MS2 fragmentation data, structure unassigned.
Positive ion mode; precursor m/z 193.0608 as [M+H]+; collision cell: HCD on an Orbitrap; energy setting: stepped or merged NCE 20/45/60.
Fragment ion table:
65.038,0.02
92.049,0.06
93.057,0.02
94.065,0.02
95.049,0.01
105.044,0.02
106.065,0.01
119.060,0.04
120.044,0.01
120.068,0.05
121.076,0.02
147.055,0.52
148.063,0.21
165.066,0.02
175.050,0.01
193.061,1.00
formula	C9H8N2O3
smiles	O=C(O)Cc1ccc2[nH]c(=O)[nH]c2c1
